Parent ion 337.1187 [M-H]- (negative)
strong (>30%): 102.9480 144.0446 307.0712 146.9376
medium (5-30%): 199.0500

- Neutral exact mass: 338.1267
- Top-ranked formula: C19H18N2O4
- Assign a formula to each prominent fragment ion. 307.0712 C17H11N2O4-, 199.0500 C11H7N2O2-, 144.0446 C9H6NO-
- Can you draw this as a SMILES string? COc1cc(OC)cc(C(=O)NCc2cncc(-c3ccco3)c2)c1
- Instrument: Orbitrap ID-X
- Energy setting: 45% (normalized)
